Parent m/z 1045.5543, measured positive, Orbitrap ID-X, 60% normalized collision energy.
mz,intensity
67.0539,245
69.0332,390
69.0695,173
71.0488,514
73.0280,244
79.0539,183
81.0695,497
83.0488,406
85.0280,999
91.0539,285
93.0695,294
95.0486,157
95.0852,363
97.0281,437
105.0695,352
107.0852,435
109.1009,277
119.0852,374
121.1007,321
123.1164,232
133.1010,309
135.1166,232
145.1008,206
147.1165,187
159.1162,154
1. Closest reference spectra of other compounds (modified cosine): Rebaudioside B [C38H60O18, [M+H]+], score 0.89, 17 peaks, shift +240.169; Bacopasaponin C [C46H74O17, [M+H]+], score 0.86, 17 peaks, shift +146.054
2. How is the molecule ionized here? [M+H]+
3. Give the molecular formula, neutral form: C52H84O21
4. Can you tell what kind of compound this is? Prenol lipids
5. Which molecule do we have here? Jujuboside B
6. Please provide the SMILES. CC(C)=CC1CC(C)(O)C2C3CCC4C5(C)CCC(OC6OCC(O)C(OC7OC(CO)C(O)C(O)C7OC7OCC(O)C(O)C7O)C6OC6OC(C)C(O)C(O)C6O)C(C)(C)C5CCC4(C)C34COC2(C4)O1
7. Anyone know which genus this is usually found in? Ziziphus
